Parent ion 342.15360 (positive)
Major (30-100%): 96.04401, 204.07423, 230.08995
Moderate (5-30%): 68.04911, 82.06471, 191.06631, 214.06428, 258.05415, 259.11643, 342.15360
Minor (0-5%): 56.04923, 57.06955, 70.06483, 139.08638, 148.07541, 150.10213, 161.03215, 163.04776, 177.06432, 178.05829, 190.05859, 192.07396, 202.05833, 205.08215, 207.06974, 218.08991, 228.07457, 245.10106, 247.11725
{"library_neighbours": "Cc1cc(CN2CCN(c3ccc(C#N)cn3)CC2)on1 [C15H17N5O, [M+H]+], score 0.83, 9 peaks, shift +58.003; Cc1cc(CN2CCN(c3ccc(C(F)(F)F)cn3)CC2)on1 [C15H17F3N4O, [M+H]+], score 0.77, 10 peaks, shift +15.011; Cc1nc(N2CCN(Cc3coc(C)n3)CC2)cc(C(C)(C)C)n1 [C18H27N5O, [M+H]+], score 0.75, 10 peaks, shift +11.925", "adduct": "[M+H]+", "candidate_formulas": "C15H18F3N5O (-0.1 ppm), C7H20ClF4N9 (-0.9 ppm), C14H29Cl2N3S (+1.2 ppm), C12H28ClN5S2 (-3.3 ppm), C12H19N7O5 (+4.6 ppm); 23 CHNOPSFCl formulas within 5 ppm", "formula": "C15H18F3N5O", "fragments": "259.11643 C11H14F3N4+, 230.08995 C10H11F3N3+, 204.07423 C8H9F3N3+, 96.04401 C5H6NO+, 82.06471 C5H8N+", "smiles": "Cc1cc(CN2CCN(c3cc(C(F)(F)F)nc(C)n3)CC2)on1", "name": "2-methyl-4-{4-[(3-methyl-1,2-oxazol-5-yl)methyl]piperazin-1-yl}-6-(trifluoromethyl)pyrimidine", "instrument": "Orbitrap ID-X", "collision_energy": "45% (normalized)"}
